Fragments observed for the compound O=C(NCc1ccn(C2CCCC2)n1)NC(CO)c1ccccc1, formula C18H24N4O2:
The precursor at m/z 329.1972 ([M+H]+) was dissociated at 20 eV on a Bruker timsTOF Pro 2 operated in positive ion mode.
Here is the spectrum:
mz,intensity,formula
81.0450,4,C4H5N2+
121.0657,7,C8H9O+
124.0515,3,C5H6N3O+
138.0923,9,C8H12NO+
149.1083,100,C9H13N2+
166.1348,41,C9H16N3+
192.1138,11,C10H14N3O+
209.1402,2,C10H17N4O+
311.1872,2,C18H23N4O+
329.1977,9,C18H25N4O2+
Ion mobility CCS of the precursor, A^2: 182.2
